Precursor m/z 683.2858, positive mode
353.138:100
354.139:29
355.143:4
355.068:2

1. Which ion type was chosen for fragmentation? [2M+Na]+
2. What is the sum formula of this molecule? C20H18N4O
3. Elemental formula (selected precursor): C40H36N8NaO2+
4. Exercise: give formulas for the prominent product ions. 353.138 C20H18N4NaO+
5. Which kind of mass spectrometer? Bruker timsTOF Pro 2
6. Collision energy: 40 eV
7. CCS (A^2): 239.1
